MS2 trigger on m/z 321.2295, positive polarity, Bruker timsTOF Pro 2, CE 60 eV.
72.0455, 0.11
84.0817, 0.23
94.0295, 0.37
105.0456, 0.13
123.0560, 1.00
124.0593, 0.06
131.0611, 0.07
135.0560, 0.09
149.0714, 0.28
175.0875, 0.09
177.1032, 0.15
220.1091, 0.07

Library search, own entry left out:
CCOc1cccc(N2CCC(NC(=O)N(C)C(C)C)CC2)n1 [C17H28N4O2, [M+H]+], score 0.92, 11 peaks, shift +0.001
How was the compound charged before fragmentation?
[M+H]+
What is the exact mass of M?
320.2212
Possible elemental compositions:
C16H33ClN2O2 (-2.6 ppm), C17H28N4O2 (+3.1 ppm), C16H32O6 (+7.3 ppm), C10H25FN10O (+7.9 ppm), C22H28N2 (-9.4 ppm); 12 CHNOPSFCl formulas within 10 ppm
Composition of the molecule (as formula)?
C17H28N4O2
Which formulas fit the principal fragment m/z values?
177.1032 C10H13N2O+; 149.0714 C8H9N2O+; 135.0560 C7H7N2O+; 123.0560 C6H7N2O+; 105.0456 C6H5N2+; 94.0295 C5H4NO+; 84.0817 C5H10N+; 72.0455 C3H6NO+
From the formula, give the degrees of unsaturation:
6
Please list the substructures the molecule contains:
urea, pyridine, piperidine
Structure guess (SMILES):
CCOc1cccc(N2CCC(NC(=O)N(CC)CC)CC2)n1
